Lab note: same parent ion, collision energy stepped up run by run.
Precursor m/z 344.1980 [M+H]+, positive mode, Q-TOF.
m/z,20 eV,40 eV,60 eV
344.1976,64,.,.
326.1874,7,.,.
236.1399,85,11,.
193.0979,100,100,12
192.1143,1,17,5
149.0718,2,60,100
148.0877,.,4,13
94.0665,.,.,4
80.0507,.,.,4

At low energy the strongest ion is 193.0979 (C10H13N2O2+), but at high energy 149.0718 (C8H9N2O+) outgrows it.
fragments	236.1399 C12H18N3O2+, 193.0979 C10H13N2O2+, 192.1143 C10H14N3O+, 149.0718 C8H9N2O+, 148.0877 C8H10N3+
formula	C19H25N3O3
smiles	Cc1ccccc1OCCNC(=O)c1nn(C)c2c1CC(C)OC2C
name	rac-(5R,7S)-1,5,7-trimethyl-N-[2-(2-methylphenoxy)ethyl]-1H,4H,5H,7H-pyrano[3,4-c]pyrazole-3-carboxamide
